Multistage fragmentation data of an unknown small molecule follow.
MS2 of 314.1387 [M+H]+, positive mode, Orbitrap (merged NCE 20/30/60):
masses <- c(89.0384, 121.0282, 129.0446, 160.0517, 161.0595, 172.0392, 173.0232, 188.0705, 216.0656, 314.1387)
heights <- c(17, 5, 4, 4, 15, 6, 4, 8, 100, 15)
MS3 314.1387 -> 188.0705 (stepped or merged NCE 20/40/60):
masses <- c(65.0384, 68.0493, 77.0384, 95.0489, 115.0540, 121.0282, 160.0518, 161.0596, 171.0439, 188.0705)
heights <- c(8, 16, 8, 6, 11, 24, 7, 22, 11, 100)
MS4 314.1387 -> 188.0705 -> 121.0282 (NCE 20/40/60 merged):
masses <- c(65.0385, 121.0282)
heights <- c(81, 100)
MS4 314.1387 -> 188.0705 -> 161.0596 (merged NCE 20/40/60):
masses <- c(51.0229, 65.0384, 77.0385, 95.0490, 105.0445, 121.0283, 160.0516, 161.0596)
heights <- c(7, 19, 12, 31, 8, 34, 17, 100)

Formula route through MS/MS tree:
C18H20NO4+ -(C7H10O2)-> C11H10NO2+ -(C4H5N)-> C7H5O2+
C18H20NO4+ -(C7H10O2)-> C11H10NO2+ -(CHN)-> C10H9O2+
1. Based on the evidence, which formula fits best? C18H19NO4
2. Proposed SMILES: O=C(c1cc(=O)c2ccccc2o1)N1CCOC12CCCCC2
3. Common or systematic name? 2-(1-oxa-4-azaspiro[4.5]dec-4-ylcarbonyl)-4H-chromen-4-one
